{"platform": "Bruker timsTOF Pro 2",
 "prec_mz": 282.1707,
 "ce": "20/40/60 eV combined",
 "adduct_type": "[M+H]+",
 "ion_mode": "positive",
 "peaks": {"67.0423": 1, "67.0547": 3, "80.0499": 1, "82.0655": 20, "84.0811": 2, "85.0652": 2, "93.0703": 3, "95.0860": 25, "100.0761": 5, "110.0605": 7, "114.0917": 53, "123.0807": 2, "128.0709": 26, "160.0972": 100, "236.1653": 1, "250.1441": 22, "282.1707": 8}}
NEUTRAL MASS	281.1627
PRECURSOR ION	C15H24NO4+
FRAGMENTS	160.0972 C7H14NO3+; 128.0709 C6H10NO2+; 114.0917 C6H12NO+
FORMULA	C15H23NO4
RDBE	5
GROUPS	carboxylic acid; amide; methoxy; pyrrolidine
NAME	1-[2-(cyclohex-1-en-1-yl)acetyl]-2-(methoxymethyl)pyrrolidine-2-carboxylic acid
SMILES	COCC1(C(=O)O)CCCN1C(=O)CC1=CCCCC1
